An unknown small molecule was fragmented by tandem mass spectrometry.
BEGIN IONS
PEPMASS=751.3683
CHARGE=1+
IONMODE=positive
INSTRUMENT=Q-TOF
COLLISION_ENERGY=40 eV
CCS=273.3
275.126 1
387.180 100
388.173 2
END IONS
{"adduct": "[2M+Na]+", "formula": "C21H24N4O2", "groups": "amide, benzene ring, pyrimidine", "smiles": "Cc1c(C)n(Cc2ccccc2)c2ncnc(NC(=O)C3CCCOC3)c12"}
